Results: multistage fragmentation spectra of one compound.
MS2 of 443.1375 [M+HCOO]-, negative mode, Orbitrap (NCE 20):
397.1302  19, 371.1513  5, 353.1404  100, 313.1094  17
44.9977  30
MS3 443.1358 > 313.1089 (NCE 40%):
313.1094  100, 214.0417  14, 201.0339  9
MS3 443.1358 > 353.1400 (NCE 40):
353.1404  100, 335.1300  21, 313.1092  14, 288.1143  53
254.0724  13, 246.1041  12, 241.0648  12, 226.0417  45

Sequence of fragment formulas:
C21H20FN4O6- -(C2H2O4)-> C19H18FN4O2-
FORMULA: C20H19FN4O4
SMILES: N#Cc1c(N2CC3NCCOC3C2)c(F)cc2c(=O)c(C(=O)O)cn(C3CC3)c12
NAME: Finafloxacin
